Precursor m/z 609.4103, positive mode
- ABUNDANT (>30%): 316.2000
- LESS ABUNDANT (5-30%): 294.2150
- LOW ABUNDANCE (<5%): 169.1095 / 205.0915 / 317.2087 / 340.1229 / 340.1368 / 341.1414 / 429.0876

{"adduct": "[2M+Na]+", "formula": "C16H27N3O2", "fragments": "316.2000 C16H27N3NaO2+", "instrument": "Bruker timsTOF Pro 2", "collision_energy": "stepped 20/40/60 eV", "ccs": "242.3"}
